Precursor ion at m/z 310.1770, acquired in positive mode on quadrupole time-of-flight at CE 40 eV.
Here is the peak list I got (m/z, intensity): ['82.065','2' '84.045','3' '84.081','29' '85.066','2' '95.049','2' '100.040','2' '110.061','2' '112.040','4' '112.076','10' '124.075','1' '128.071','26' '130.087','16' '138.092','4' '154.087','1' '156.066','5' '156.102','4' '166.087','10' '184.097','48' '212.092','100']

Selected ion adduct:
[M+H]+
What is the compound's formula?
C15H23N3O4
Which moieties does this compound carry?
carboxylic acid; amide; pyrrolidine
Structural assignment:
CC1(C(=O)O)CCN(C(=O)CCc2nc(C(C)(C)C)no2)C1
